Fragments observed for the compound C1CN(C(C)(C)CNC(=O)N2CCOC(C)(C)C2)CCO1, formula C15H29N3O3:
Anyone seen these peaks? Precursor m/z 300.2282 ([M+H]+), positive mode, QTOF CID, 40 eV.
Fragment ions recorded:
up to 5%: 88.040 [C3H6NO2+]; 185.129 [C9H17N2O2+] | 5 to 30%: 70.029 [C3H4NO+]; 72.081 [C4H10N+]; 73.065 [C4H9O+]; 88.076 [C4H10NO+]; 98.097 [C6H12N+]; 114.092 [C6H12NO+]; 213.160 [C11H21N2O2+] | over 30%: 116.108 [C6H14NO+]; 142.087 [C7H12NO2+]
Ion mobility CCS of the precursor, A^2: 172.4
